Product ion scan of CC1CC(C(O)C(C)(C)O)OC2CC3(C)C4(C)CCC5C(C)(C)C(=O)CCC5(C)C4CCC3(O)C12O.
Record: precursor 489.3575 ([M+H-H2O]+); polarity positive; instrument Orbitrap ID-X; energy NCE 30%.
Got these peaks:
strong (>30%): 121.101 [C9H13+] 151.112 [C10H15O+] 165.127 [C11H17O+] 205.158 [C14H21O+]
